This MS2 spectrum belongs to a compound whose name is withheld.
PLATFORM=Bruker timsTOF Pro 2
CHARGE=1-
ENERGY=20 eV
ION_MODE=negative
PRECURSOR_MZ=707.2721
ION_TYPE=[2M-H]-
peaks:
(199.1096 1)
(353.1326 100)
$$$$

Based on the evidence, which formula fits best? C17H20F2N2O4
Top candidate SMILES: O=C(Cc1ccc(F)c(F)c1)N1CCN(C2(C(=O)O)CCOC2)CC1
